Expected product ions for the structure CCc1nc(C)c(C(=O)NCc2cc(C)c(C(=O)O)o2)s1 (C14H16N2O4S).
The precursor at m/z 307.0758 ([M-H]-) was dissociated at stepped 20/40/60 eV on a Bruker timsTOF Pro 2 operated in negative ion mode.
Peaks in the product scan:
[70.996,6],[126.038,15] <C6H8NS->,[169.043,100] <C7H9N2OS->,[263.086,41] <C13H15N2O2S->,[307.077,5] <C14H15N2O4S->
